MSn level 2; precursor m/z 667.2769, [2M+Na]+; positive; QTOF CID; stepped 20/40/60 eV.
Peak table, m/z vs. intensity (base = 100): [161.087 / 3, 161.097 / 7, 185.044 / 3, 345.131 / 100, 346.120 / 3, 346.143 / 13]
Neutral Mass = 322.1430
Formula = C18H18N4O2
Smiles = COc1ccc(C(NC(=O)c2cn3cccnc3n2)C2CC2)cc1
